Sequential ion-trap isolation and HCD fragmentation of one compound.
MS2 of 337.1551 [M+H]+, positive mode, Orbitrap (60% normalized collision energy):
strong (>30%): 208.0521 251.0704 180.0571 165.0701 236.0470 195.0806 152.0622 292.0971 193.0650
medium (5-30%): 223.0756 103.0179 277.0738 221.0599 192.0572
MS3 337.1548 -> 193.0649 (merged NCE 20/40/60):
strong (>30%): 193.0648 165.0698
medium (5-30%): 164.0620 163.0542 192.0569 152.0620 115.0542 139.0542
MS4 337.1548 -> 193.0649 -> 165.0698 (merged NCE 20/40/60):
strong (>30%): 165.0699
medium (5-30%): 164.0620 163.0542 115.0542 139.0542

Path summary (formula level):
C20H21N2O3+ -(C6H12N2O2)-> C14H9O+ -(CO)-> C13H9+
formula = C20H20N2O3
class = Organic oxygen compounds > Organooxygen compounds > Carbonyl compounds
smiles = COc1ccc2occ(C(=O)c3ccc(N=C(C)N(C)C)cc3)c2c1
